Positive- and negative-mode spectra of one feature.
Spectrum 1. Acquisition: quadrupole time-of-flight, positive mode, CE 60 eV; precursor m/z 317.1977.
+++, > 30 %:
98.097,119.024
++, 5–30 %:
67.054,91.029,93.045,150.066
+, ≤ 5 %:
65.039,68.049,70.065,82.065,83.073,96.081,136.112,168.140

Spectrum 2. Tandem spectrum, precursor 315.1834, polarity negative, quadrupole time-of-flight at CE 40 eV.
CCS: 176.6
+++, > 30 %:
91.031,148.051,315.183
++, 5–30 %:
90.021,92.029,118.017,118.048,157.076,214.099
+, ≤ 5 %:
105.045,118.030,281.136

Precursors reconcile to 316.1904 from 317.1977 as [M+H]+, 316.1907 from 315.1834 as [M-H]-.
{"formula": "C17H24N4O2", "fragments": "from the [M-H]- precursor, 157.076 C10H9N2-; 148.051 C7H6N3O-; 118.017 C6H2N2O-; 91.031 C5H3N2-; 90.021 C5H2N2-", "smiles": "COC1CCN(C2CCCC2N(C)C(=O)c2ccc(C#N)[nH]2)C1"}
